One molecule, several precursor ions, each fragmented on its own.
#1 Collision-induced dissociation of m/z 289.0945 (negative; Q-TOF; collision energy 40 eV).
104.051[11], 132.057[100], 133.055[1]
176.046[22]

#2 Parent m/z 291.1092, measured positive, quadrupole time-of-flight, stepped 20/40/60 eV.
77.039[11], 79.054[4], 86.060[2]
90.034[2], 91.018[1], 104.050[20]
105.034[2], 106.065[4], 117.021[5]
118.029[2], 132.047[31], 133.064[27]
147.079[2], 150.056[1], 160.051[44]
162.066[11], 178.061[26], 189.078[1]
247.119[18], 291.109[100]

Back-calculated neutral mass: 290.1018 from 289.0945 as [M-H]-; 290.1019 from 291.1092 as [M+H]+.
{"formula": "C13H14N4O4", "fragments": "from the [M+H]+ precursor, 247.119 C12H15N4O2+; 162.066 C8H8N3O+; 160.051 C8H6N3O+; 77.039 C6H5+", "name": "4-(1-methyl-1H-1,2,3-benzotriazole-5-carbonyl)morpholine-3-carboxylic acid", "smiles": "c1(C(=O)N2CCOCC2C(=O)O)ccc2c(c1)nnn2C"}
